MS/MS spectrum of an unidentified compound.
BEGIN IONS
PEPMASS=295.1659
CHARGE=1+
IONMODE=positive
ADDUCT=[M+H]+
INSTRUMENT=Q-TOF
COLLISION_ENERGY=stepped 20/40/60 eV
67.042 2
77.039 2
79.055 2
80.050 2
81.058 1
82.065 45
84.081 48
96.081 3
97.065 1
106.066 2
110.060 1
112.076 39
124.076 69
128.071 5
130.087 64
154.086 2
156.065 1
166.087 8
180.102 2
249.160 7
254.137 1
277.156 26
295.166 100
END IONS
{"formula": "C15H22N2O4", "smiles": "c1(C(C)CC(=O)N2CCCC(C(=O)O)C2)c(C)noc1C"}
